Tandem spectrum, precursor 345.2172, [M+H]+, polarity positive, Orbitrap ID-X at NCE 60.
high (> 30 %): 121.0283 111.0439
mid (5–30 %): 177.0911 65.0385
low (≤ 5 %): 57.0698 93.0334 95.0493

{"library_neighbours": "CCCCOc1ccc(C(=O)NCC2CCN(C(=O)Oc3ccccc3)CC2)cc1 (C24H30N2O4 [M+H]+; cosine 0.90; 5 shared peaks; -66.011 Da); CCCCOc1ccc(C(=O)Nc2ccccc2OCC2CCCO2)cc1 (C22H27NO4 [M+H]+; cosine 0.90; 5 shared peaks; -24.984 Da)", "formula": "C20H28N2O3", "smiles": "CC(C)COc1cccc(C(=O)N2CCCCC2C2CNC(=O)C2)c1"}
